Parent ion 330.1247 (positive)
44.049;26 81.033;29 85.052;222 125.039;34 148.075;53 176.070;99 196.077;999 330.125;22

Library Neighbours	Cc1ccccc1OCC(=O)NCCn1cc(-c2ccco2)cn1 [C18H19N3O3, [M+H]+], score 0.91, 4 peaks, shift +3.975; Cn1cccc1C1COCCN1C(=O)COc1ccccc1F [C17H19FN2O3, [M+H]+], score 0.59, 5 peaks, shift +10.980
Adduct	[M+H]+
Candidate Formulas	C15H18F3N3S (+0.2 ppm), C17H16FN3O3 (-0.4 ppm), C12H19F4N3OS (-3.3 ppm); 29 CHNOPSFCl formulas within 5 ppm
Formula	C17H16FN3O3
Rdbe	11
Smiles	O=C(COc1ccccc1F)NCCn1cc(-c2ccoc2)cn1
Instrument	Orbitrap ID-X
Collision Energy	NCE 30
